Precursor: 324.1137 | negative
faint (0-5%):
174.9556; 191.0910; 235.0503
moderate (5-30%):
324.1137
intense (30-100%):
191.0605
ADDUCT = [M-H]-
FORMULA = C21H15N3O
SMILES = c1(NC(=O)c2cc(C#N)c3c4ccccc4ccn23)ccccc1C
INSTRUMENT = Orbitrap ID-X
COLLISION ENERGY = stepped or merged NCE 20/30/60
